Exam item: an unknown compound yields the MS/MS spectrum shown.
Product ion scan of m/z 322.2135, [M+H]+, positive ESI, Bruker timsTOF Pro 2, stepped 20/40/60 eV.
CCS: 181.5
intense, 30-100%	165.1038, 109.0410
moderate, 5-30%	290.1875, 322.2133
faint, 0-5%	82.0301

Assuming [M+H]+, what neutral mass results? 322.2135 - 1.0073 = 321.2062 Da.
Accurate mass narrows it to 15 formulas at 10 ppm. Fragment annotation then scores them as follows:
C14H28FN3O4 -0.5 ppm, 9%
C15H32NO4P -2.1 ppm, 99%
C16H32ClNO3 -2.6 ppm, 61%
C17H27N3O3 +3.1 ppm, 100%
C15H24FN7 -4.7 ppm, 53%
Coverage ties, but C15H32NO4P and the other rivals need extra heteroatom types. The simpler C17H27N3O3 is right (+3.1 ppm; RDBE 6).
Fragment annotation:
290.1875 C16H24N3O2+, loss of methanol (CH4O)
165.1038 C9H13N2O+, loss of C8H15NO2
109.0410 C5H5N2O+, loss of C12H23NO2
Proposed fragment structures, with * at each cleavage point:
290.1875 *C(=O)C1CCCCC1NC(=O)c1cnn(CC(C)C)c1C
165.1038 *C(=O)c1cnn(CC(C)C)c1C
109.0410 *C(=O)c1cnn(*)c1C
What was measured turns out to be COC(=O)C1CCCCC1NC(=O)c1cnn(CC(C)C)c1C, i.e. C17H27N3O3.
